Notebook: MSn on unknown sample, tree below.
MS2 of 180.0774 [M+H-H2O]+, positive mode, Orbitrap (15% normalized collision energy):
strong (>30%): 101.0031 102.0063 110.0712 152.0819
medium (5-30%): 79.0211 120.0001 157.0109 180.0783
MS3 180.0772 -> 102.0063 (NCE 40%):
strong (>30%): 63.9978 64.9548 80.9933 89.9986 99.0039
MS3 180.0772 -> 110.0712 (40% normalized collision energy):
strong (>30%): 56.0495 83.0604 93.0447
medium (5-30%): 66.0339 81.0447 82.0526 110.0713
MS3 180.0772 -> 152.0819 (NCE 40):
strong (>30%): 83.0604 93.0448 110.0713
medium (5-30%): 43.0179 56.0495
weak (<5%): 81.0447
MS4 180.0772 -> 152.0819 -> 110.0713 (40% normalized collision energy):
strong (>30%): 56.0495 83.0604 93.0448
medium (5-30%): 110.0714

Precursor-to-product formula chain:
C8H10N3O2+ -(C3H2O2)-> C5H8N3+
C8H10N3O2+ -(CO)-> C7H10N3O+ -(C2H2O)-> C5H8N3+
Formula: C8H11N3O3
Smiles: n1c[nH]c(CC(NC(C)=O)C(=O)O)c1
Name: N-Acetyl-L-histidine
Reported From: Caenorhabditis elegans
